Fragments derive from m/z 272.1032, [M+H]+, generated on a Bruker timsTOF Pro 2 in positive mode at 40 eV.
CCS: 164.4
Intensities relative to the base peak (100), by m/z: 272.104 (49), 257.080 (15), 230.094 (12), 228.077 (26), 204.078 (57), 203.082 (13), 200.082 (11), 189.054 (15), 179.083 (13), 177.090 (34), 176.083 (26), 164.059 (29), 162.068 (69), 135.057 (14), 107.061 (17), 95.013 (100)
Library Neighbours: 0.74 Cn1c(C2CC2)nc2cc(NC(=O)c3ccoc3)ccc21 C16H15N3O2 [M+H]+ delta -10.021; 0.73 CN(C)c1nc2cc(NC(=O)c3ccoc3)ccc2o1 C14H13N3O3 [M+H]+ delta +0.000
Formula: C14H13N3O3
Fragments: 228.077 C12H10N3O2+; 204.078 C10H10N3O2+; 176.083 C9H10N3O+; 162.068 C8H8N3O+; 95.013 C5H3O2+
Groups: amide, benzene ring, furan, imidazole
Smiles: Cn1c(=O)n(C)c2cc(NC(=O)c3ccco3)ccc21
Name: N-(1,3-dimethyl-2-oxo-2,3-dihydro-1H-1,3-benzodiazol-5-yl)furan-2-carboxamide
